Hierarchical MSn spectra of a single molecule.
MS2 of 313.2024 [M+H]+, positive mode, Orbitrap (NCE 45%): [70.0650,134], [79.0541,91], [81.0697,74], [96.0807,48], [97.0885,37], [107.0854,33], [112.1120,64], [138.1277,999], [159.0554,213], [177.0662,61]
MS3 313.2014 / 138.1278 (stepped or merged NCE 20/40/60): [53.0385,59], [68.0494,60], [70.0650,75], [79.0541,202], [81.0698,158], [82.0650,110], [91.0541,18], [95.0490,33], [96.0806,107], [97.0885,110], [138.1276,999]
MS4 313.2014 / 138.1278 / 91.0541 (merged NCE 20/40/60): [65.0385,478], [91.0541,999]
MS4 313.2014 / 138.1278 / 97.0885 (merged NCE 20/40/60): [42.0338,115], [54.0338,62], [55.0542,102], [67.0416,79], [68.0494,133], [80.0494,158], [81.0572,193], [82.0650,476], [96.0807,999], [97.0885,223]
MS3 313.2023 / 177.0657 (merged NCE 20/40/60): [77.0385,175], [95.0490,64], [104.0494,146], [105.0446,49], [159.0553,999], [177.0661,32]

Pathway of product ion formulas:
C18H25N4O+, minus C9H9N3O gives C9H16N+, minus C2H9N gives C7H7+
C18H25N4O+, minus C9H9N3O gives C9H16N+, minus C3H5 gives C6H11N+
Question: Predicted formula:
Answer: C18H24N4O
Question: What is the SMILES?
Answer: n1c(C(=O)NC2CC3CCCC(C2)N3C)c2ccccc2n1C
